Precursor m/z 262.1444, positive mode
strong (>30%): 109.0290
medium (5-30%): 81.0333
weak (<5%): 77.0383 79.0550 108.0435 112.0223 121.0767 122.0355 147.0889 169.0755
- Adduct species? [M+H-H2O]+
- Uncharged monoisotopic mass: 279.1471
- MolecularFormula: C15H21NO4
- Which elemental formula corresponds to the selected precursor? C15H20NO3+
- What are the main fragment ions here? 109.0290 C6H5O2+, 81.0333 C5H5O+
- Structure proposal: C1CN(C(=O)c2coc(C)c2)C(C2CCCC2O)CO1
- Which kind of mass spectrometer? Bruker timsTOF Pro 2
- Which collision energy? 60 eV
- Collision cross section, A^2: 157.4
